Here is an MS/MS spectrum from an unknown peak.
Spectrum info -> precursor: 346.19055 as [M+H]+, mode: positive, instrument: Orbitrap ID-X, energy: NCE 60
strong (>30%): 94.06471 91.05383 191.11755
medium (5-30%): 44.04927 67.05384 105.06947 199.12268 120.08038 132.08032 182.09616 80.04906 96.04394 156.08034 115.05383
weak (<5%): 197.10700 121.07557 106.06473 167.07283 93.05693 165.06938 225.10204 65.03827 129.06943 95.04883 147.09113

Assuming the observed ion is [M+H]+, M is 346.19055 - 1.0073 = 345.1833 Da.
We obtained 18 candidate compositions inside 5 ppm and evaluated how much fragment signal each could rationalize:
C12H21F2N9O -1.3 ppm, 98%
C15H20FN9 +2.0 ppm, 86%
C22H23N3O -2.4 ppm, 100%
Record: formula C22H23N3O; mass accuracy -2.4 ppm; RDBE 13; chosen by fragment support.
The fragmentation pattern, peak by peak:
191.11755 C11H15N2O+, loss of C11H9N
105.06947 C8H9+, loss of C14H15N3O
94.06471 C6H8N+, loss of C16H16N2O
91.05383 C7H7+, loss of C15H17N3O; benzyl/tropylium
44.04927 C2H6N+, loss of C20H18N2O
Give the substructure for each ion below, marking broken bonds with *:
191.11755 *CCN(*)C(=O)Nc1ccc(C)c(C)c1
105.06947 *c1ccc(C)c(C)c1
94.06471 *CCn1cccc1*
With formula C22H23N3O, the structure that explains the spectrum is Cc1ccc(NC(=O)N2CCn3cccc3C2c2ccccc2)cc1C.
